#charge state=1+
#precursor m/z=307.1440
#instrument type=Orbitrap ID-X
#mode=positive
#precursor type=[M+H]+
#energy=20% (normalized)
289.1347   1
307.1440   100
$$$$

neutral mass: 306.1368
precursor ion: C19H19N2O2+
formula: C19H18N2O2
rdbe: 12
smiles: CCc1ccccc1NC(=O)c1ccnc2ccc(OC)cc12
